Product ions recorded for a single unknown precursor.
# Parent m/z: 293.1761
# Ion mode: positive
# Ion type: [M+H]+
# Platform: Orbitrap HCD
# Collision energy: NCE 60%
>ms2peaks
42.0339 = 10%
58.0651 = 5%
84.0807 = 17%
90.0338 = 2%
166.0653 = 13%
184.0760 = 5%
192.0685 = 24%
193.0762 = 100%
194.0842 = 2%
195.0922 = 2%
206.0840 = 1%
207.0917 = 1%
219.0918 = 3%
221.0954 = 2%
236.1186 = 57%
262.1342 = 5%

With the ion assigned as [M+H]+, the free molecule has mass 293.1761 - 1.0073 = 292.1688.
Entry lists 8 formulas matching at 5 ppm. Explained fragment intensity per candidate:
C18H20N4 +0.1 ppm, 98%
C10H21F5N4 +0.6 ppm, 80%
C8H18F2N10 +1.5 ppm, 85%
C10H24N6O2S +2.3 ppm, 16%
C18H20N4 was retained as the molecular formula: +0.1 ppm, RDBE 11, best fragment agreement.
Product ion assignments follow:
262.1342 C17H16N3+, loss of methylamine (CH5N)
236.1186 C15H14N3+, loss of C3H7N
219.0918 C15H11N2+, loss of C3H10N2
193.0762 C13H9N2+, loss of C5H12N2
192.0685 C13H8N2+, loss of C5H13N2
166.0653 C12H8N+, loss of C6H13N3
84.0807 C5H10N+, loss of C13H11N3
58.0651 C3H8N+, loss of C15H13N3
42.0339 C2H4N+, loss of C16H17N3
Our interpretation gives Deschloroclozapine (C18H20N4): CN1CCN(C2=Nc3ccccc3Nc3ccccc32)CC1
